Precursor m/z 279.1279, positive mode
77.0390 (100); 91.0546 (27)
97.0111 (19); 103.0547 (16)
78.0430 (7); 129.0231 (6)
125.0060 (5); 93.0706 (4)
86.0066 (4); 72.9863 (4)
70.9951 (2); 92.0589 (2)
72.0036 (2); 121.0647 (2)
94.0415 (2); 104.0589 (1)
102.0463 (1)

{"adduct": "[M+H]+", "formula": "C13H18N4OS", "fragments": "103.0547 C8H7+, 91.0546 C7H7+, 77.0390 C6H5+", "diagnostic_ions": "77.0390 = phenyl", "name": "1-(2-methylpropyl)-5-[(2-phenoxyethyl)sulfanyl]-1H-1,2,3,4-tetrazole", "smiles": "CC(C)Cn1nnnc1SCCOc1ccccc1", "instrument": "Bruker timsTOF Pro 2", "collision_energy": "60 eV", "ccs": "164.4"}
